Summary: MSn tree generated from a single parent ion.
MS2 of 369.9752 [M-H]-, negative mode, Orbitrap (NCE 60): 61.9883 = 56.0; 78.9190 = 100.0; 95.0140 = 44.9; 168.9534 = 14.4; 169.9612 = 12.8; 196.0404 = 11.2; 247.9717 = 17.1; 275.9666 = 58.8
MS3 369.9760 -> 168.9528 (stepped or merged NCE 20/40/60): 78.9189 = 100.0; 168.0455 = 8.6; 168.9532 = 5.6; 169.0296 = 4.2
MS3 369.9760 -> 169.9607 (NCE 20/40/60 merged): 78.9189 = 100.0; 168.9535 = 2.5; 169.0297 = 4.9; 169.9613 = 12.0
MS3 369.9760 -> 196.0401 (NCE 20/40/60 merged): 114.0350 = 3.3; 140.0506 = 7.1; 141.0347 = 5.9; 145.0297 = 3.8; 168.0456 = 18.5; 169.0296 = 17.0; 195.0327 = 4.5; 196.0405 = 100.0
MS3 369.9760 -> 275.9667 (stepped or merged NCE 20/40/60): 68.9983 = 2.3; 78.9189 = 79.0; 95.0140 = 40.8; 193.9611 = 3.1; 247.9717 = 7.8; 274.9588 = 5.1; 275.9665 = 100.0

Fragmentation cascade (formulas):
C14H13BrNO4S- -(C8H9O4S)-> C6H4BrN-
C14H13BrNO4S- -(C8H8O4S)-> C6H5BrN-
Give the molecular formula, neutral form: C14H14BrNO4S. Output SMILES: c1(OC)ccc(OC)cc1S(=O)(=O)Nc1ccc(Br)cc1. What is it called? N-(4-bromophenyl)-2,5-dimethoxybenzenesulfonamide.
